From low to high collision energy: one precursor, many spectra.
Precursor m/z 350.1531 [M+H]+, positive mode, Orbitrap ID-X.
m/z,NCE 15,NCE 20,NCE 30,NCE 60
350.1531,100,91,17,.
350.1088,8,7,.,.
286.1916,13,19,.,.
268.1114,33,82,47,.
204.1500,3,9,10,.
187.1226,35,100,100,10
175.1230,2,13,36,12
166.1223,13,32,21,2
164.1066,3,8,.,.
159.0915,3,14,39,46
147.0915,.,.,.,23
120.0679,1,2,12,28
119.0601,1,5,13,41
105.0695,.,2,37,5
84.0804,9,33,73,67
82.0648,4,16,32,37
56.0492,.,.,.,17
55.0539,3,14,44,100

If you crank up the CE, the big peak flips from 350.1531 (C17H24N3O3S+) to 55.0539 (C4H7+).
Determine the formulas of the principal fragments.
286.1916 C17H24N3O+; 268.1114 C12H18N3O2S+; 187.1226 C12H15N2+; 175.1230 C11H15N2+; 166.1223 C10H16NO+; 159.0915 C10H11N2+; 147.0915 C9H11N2+; 120.0679 C7H8N2+
Formula:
C17H23N3O3S
Give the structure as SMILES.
C1CCC1C(=O)N1CCC(N2c3ccccc3N(C)S2(=O)=O)CC1
